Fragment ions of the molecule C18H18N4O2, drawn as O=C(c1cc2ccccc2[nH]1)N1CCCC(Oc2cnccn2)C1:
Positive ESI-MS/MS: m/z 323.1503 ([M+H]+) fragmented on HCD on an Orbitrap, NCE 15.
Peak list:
abundant [30-100%]: [227.118 [C14H15N2O+]]
less abundant [5-30%]: [84.081 [C5H10N+], 144.045 [C9H6NO+], 323.150 [C18H19N4O2+]]
low abundance [0-5%]: [110.060 [C6H8NO+], 130.065]
